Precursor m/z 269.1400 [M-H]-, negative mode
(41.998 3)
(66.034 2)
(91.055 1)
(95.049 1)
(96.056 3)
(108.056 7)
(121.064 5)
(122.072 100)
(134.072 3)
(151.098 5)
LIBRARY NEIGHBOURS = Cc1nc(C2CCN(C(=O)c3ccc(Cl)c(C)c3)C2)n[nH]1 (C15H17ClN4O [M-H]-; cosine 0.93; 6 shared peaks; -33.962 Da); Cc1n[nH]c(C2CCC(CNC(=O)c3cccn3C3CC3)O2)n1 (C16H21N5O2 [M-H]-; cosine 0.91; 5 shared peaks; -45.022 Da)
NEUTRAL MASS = 270.1481
FORMULA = C15H18N4O
FRAGMENTS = 122.072 C6H8N3-, 121.064 C6H7N3-, 108.056 C5H6N3-
SMILES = Cc1nc(C2CCN(C(=O)c3ccccc3C)C2)n[nH]1
INSTRUMENT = Orbitrap ID-X
COLLISION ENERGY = 60% (normalized)
